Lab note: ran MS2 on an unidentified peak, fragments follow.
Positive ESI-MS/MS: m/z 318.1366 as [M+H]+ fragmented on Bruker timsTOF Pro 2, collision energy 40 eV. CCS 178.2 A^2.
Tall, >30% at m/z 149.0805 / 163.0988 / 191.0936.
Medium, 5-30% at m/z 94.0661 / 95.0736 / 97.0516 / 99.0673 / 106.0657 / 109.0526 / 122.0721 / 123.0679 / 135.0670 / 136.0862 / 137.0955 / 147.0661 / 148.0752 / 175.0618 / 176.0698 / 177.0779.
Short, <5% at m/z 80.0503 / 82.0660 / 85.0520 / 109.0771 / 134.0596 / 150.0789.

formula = C15H16FN5O2
smiles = CC1=C(C(=O)Nc2ccc(O)cc2F)C(C)n2ncnc2N1C
